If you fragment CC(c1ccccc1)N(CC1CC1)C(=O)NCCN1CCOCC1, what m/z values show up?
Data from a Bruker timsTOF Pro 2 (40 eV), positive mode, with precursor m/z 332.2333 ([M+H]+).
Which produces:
105.070,100
157.098,60
141.103,45
87.055,30
114.092,29
99.056,14
103.055,5
77.038,4
79.054,4
113.071,3
